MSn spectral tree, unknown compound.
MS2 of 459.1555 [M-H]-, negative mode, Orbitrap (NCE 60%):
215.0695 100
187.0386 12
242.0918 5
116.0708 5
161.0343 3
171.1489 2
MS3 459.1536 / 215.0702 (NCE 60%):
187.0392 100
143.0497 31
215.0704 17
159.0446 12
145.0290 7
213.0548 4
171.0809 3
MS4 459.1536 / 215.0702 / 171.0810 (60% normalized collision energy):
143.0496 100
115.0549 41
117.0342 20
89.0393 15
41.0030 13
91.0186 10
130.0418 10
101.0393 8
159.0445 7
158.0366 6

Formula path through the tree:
C26H23N2O6-, minus C13H12N2O3 gives C13H11O3-, minus CO2 gives C12H11O-
FORMULA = C26H24N2O6
CLASS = Organic acids and derivatives > Carboxylic acids and derivatives
SMILES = O=C(COc1ccc2c3c(c(=O)oc2c1)CCCC3)NC(Cc1c[nH]c2ccccc12)C(=O)O
NAME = N-{[(6-oxo-7,8,9,10-tetrahydro-6H-benzo[c]chromen-3-yl)oxy]acetyl}-L-tryptophan
